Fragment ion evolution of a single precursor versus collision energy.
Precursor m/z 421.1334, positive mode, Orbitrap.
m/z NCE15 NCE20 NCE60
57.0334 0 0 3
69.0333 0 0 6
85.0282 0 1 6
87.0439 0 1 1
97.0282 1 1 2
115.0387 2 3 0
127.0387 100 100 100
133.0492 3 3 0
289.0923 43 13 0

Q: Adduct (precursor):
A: [M+H]+
Q: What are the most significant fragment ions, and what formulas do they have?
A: 289.0923 C12H17O8+; 127.0387 C6H7O3+
Q: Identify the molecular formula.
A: C17H24O12
Q: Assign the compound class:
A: Carbohydrates and carbohydrate conjugates
Q: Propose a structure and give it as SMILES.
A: Cc1occc(=O)c1OC1OC(COC2OCC(O)(CO)C2O)C(O)C(O)C1O
